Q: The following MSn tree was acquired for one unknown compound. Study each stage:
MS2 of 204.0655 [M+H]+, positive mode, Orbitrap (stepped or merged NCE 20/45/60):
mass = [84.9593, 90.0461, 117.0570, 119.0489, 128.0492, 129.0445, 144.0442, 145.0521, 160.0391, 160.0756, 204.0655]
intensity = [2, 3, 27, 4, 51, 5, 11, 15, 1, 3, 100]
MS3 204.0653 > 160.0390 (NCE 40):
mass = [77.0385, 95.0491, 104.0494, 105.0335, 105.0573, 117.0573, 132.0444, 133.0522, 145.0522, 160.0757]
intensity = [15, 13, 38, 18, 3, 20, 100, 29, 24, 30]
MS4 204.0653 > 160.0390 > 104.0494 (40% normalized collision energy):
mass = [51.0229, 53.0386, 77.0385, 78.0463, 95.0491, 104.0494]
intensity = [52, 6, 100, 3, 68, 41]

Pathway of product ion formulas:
C11H10NO3+ -(C2H4O)-> C9H6NO2+ -(C2O2)-> C7H6N+
Formula	C11H9NO3
Smiles	c1(OC)cnc2ccccc2c1C(=O)O
